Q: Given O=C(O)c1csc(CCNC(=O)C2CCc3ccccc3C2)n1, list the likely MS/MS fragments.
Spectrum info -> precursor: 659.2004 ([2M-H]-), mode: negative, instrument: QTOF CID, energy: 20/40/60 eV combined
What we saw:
- Major (above 30% of base peak): 285.1070, 329.0966
- Moderate (5-30%): 127.0336, 198.0928
- Minor (below 5%): 174.0925, 244.0799
